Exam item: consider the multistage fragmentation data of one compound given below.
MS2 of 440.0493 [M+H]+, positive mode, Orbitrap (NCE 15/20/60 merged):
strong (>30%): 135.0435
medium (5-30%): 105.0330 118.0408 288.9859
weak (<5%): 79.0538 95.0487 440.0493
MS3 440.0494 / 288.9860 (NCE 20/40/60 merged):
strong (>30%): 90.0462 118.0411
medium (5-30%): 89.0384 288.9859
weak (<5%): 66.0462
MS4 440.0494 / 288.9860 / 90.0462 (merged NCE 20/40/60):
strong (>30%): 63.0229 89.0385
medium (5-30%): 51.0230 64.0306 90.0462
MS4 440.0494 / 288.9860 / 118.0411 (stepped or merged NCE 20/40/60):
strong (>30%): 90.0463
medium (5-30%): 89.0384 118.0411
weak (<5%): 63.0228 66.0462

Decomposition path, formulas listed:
C22H19BrNO4+, minus C8H9NO2 gives C14H10BrO2+, minus C7H4BrO2 gives C7H6+
C22H19BrNO4+, minus C8H9NO2 gives C14H10BrO2+, minus C6H4BrO gives C8H6O+
Formula: C22H18BrNO4
Smiles: O=C(NCc1ccc2c(c1)OCO2)c1ccc(COc2ccc(Br)cc2)cc1
